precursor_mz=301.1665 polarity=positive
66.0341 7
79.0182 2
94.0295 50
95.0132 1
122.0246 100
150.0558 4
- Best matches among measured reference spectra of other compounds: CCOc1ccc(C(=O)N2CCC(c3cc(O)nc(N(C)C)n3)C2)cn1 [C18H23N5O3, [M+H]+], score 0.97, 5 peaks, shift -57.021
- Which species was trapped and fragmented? [M+H]+
- What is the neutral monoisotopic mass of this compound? 300.1586
- Molecular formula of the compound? C16H20N4O2
- Precursor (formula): C16H21N4O2+
- Annotate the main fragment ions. 122.0246 C6H4NO2+, 94.0295 C5H4NO+, 66.0341 C4H4N+
- Canonical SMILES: CCOc1ccc(C(=O)N2CCCC(n3ccnc3)C2)cn1
- MS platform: Bruker timsTOF Pro 2
- Energy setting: 60 eV
- CCS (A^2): 177.0
